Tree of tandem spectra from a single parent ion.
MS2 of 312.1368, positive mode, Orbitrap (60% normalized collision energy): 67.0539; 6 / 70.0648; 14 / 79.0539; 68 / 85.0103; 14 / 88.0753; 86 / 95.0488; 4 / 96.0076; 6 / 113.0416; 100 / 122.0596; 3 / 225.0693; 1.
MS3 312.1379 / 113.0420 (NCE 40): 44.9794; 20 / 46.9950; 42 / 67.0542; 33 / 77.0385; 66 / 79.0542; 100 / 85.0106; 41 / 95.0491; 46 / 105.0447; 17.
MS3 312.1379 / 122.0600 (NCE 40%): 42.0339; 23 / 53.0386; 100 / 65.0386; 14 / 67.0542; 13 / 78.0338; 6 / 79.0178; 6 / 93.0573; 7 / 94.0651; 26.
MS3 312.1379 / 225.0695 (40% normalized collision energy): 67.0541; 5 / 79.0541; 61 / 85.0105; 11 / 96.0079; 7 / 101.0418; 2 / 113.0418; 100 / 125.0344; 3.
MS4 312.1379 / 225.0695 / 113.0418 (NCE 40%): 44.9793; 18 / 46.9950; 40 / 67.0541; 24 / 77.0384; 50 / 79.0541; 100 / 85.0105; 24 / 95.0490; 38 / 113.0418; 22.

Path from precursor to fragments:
C14H22N3O3S+, minus C8H13N3O3 gives C6H9S+
C14H22N3O3S+, minus C7H14N2O2S gives C7H8NO+
C14H22N3O3S+, minus C4H9NO gives C10H13N2O2S+, minus C4H4N2O2 gives C6H9S+
adduct	[M+H]+
formula	C14H21N3O3S
smiles	C1CSCCC1(CNC(=O)c1ccno1)N1CCOCC1
